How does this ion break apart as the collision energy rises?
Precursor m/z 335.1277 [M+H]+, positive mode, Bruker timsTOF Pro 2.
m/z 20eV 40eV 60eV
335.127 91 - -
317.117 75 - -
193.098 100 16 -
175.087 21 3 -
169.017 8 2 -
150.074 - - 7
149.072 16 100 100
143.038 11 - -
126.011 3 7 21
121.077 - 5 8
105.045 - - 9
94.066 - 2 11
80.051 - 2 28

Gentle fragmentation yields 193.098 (C10H13N2O2+) as the main ion, while stronger fragmentation makes 149.072 (C8H9N2O+) the main ion.
fragments	317.117 C16H18ClN4O+; 193.098 C10H13N2O2+; 175.087 C10H11N2O+; 149.072 C8H9N2O+; 143.038 C6H8ClN2+; 126.011 C6H5ClN+; 94.066 C6H8N+; 80.051 C5H6N+
formula	C16H19ClN4O2
smiles	CC1Cc2c(nn(C)c2C(=O)NCc2ncccc2Cl)C(C)O1
